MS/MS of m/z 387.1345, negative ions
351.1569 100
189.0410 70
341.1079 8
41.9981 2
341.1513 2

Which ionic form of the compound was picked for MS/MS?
[M+Cl]-
Neutral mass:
352.1648
What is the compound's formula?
C18H20N6O2
Which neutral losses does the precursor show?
ClH (hydrogen chloride) to 351.1569
What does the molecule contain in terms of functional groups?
urea, pyridine, piperidine, furan
Connectivity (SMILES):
O=C(NCc1nc(-c2ccco2)n[nH]1)N1CCC(c2ccccn2)CC1
Instrument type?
Orbitrap ID-X
Collision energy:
20% (normalized)
